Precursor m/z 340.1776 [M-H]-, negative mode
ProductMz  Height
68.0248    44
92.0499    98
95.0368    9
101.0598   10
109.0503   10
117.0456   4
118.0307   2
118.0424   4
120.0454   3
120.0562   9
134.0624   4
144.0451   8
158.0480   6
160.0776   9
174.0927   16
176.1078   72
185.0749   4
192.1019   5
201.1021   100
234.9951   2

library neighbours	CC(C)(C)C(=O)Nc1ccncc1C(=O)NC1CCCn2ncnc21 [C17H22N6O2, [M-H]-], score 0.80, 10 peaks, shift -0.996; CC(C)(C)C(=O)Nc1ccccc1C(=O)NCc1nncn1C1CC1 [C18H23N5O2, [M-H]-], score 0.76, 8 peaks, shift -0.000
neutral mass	341.1852
formula	C18H23N5O2
rdbe	10
smiles	CC(C)(C)C(=O)Nc1ccccc1C(=O)NC1CCCn2ncnc21
name	2-(2,2-dimethylpropanamido)-N-{5H,6H,7H,8H-[1,2,4]triazolo[1,5-a]pyridin-8-yl}benzamide
instrument	Bruker timsTOF Pro 2
collision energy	60 eV
ccs	192.5
